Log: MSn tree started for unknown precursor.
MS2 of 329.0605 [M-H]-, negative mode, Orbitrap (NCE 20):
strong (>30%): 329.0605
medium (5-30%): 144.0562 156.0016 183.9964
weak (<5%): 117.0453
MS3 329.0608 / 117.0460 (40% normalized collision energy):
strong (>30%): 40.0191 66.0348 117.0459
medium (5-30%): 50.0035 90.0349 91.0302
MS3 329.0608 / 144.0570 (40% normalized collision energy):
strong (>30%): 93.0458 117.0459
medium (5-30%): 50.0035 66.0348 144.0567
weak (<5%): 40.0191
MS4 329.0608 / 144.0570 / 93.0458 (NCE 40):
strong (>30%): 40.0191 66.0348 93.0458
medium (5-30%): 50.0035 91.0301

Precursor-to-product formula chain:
C16H11ClFN4O-, minus C9H6ClFN2O gives C7H5N2-
C16H11ClFN4O-, minus C8H5ClFNO gives C8H6N3-, minus C3HN gives C5H5N2-
{"formula": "C16H12ClFN4O", "smiles": "O=C(NCc1ccc(F)c(Cl)c1)c1ccc(-n2cccn2)nc1"}
